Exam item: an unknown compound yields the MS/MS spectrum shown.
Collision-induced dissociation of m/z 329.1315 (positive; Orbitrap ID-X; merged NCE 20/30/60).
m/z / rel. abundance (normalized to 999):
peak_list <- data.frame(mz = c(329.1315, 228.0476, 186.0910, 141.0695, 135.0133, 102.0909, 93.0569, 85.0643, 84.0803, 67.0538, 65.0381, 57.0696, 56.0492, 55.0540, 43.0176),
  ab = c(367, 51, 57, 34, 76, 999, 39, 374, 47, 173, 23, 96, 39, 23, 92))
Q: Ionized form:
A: [M+H]+
Q: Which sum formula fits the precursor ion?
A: C18H21N2O2S+
Q: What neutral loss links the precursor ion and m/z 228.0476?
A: C5H11NO
Q: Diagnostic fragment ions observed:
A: 57.0696 = butyl cation
Q: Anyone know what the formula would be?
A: C18H20N2O2S
Q: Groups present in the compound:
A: aniline nitrogen; benzene ring
Q: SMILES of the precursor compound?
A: S=C(NCC1CCCO1)Nc1ccc(Oc2ccccc2)cc1
Q: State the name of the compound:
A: 1-(4-phenoxyphenyl)-3-(tetrahydrofuran-2-ylmethyl)thiourea
